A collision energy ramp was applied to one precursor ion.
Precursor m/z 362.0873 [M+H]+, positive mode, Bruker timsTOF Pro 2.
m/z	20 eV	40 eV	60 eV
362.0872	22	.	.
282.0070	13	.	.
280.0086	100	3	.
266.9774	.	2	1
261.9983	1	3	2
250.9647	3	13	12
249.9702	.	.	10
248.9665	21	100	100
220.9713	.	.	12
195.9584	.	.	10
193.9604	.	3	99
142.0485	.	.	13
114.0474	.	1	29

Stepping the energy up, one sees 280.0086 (C11H11BrN3O+) lose its lead to 248.9665 (C10H6BrN2O+).
1. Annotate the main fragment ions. 280.0086 C11H11BrN3O+; 248.9665 C10H6BrN2O+; 220.9713 C9H6BrN2+
2. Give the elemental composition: C17H20BrN3O
3. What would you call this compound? 5-(4-bromophenyl)-N-cyclohexyl-N-methyl-1H-pyrazole-3-carboxamide
4. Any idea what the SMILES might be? CN(C(=O)c1cc(-c2ccc(Br)cc2)[nH]n1)C1CCCCC1
